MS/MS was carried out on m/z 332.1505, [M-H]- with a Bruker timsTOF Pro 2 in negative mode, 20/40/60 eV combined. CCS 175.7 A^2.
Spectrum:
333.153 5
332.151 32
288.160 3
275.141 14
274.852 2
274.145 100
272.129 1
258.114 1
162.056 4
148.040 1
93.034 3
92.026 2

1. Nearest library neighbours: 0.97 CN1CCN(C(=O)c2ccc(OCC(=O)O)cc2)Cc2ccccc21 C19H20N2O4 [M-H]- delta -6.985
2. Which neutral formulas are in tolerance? C10H25ClFN5O4 (-0.4 ppm), C18H23NO5 (+0.5 ppm), C13H26F3NO3S (-2.3 ppm), C10H24FN3O8 (+9.1 ppm); 39 CHNOPSFCl formulas within 10 ppm
3. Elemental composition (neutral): C18H23NO5
4. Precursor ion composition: C18H22NO5-
5. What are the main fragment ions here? 274.145 C16H20NO3-; 162.056 C9H8NO2-
6. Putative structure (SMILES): CC1N(C(=O)c2cccc(OCC(=O)O)c2)CCC12CCOCC2
